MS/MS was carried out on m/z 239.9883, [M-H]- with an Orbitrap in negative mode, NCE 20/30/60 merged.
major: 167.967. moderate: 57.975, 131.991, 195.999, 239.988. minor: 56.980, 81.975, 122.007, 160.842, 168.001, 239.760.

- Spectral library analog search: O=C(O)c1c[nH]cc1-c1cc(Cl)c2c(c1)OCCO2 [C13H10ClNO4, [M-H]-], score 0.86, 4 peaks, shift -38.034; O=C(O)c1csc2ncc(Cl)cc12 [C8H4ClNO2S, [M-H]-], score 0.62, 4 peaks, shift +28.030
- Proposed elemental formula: C10H8ClNO2S
- Give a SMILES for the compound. O=C(O)CCc1nc2cc(Cl)ccc2s1
